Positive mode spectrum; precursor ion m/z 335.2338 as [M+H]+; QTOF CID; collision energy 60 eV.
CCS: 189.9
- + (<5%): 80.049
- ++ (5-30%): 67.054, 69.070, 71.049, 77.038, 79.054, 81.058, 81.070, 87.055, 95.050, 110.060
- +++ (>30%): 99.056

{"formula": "C19H30N2O3", "name": "N-[2-(2-tert-butylphenoxy)ethyl]-3-(2-hydroxypropan-2-yl)azetidine-1-carboxamide", "smiles": "N1(C(=O)NCCOc2ccccc2C(C)(C)C)CC(C(C)(C)O)C1"}
